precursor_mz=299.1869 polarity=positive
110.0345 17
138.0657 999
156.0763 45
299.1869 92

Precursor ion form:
[M+H]+
Neutral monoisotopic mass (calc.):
298.1794
Determine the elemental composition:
C17H22N4O
Label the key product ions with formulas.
138.0657 C6H8N3O+
Rings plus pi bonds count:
9
SMILES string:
CCn1nc(C)c(C(=O)N2CCCCCc3ccccc32)n1
Instrument:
Orbitrap ID-X
Which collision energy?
NCE 30
